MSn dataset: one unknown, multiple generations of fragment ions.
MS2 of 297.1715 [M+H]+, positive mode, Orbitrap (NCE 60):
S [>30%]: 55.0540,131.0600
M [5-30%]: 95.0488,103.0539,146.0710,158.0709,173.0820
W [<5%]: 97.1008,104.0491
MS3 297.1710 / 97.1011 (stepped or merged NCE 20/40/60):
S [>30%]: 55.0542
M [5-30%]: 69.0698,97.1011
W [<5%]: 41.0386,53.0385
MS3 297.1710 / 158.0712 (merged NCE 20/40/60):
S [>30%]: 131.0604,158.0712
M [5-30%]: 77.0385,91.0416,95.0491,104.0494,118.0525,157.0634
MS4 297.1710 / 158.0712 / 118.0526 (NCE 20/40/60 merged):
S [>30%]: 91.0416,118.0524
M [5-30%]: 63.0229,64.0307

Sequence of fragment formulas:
C17H21N4O+, minus C10H8N4O gives C7H13+
Formula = C17H20N4O
Smiles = CC1(C)CCCC1c1nc(Cc2ccc3cn[nH]c3c2)no1
